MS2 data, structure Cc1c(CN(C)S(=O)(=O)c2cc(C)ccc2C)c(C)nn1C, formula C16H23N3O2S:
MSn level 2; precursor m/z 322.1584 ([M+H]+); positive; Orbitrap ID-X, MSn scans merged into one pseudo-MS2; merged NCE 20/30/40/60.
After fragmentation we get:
ion 322.1582: 100 C16H24N3O2S+
ion 105.0697: 86 C8H9+
ion 212.0740: 84 C10H14NO2S+
ion 169.0318: 72 C8H9O2S+
ion 123.0914: 59 C7H11N2+
ion 82.0649: 49
ion 124.0994: 35 C7H12N2+
ion 79.0541: 35
